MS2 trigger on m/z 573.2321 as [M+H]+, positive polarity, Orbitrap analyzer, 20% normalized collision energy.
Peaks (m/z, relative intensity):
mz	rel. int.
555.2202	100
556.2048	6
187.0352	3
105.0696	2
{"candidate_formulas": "C26H41ClN4O4S2 (-1.7 ppm), C32H30F2N4O4 (+2.3 ppm), C27H42ClF4O2PS (-3.4 ppm); 290 CHNOPSFCl formulas within 5 ppm", "formula": "C32H30F2N4O4", "precursor_ion": "C32H31F2N4O4+", "groups": "amide; alcohol; benzene ring; indole; pyrimidine; aryl fluoride", "smiles": "Cc1c(-c2c(F)cc(C(N)=O)c3[nH]c4c(c23)CCC(C(C)(C)O)C4)cccc1-n1c(=O)c2cccc(F)c2n(C)c1=O"}
